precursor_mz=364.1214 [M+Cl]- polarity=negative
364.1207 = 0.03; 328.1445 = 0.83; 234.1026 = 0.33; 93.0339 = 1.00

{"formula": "C21H19N3O", "fragments": "328.1445 C21H18N3O-; 234.1026 C15H12N3-; 93.0339 C6H5O-", "neutral_losses": "ClH (hydrogen chloride) to 328.1445", "smiles": "c1ccccc1OCCn1c(Nc2ccccc2)nc2ccccc21", "instrument": "Orbitrap ID-X", "collision_energy": "NCE 15"}
